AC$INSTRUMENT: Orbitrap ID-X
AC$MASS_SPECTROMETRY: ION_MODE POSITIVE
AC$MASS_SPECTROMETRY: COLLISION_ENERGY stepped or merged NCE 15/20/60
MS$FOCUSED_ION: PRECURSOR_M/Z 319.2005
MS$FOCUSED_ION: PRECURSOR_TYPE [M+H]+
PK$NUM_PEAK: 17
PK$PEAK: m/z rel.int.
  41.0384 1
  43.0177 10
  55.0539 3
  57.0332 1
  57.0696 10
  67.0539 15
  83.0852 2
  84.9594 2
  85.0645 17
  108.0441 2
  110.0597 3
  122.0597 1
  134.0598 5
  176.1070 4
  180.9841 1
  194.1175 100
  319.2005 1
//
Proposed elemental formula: C18H26N2O3
Proposed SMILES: O=C(Nc1ccccc1OCC1CCCO1)NC1CCCCC1
